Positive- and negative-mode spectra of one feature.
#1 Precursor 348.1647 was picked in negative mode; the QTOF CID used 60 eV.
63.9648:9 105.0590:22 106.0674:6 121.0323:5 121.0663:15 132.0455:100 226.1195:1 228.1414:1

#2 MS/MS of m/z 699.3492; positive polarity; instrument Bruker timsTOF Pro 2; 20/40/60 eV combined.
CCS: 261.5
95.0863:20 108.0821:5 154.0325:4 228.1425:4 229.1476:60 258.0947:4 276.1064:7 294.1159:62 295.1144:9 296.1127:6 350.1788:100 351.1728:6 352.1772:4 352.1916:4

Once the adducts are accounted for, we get 349.1720 from 348.1647 as [M-H]-, 349.1710 from 699.3492 as [2M+H]+.
Q: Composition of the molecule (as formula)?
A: C19H27NO3S
Q: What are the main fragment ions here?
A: from the [M-H]- precursor, 132.0455 C8H6NO-, 121.0663 C8H9O-, 121.0323 C4H9O2S-, 106.0674 C7H8N-, 105.0590 C7H7N-
Q: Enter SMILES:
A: c1(NC(=O)CC2=CCCCC2)cccc(CS(=O)(=O)C(C)(C)C)c1
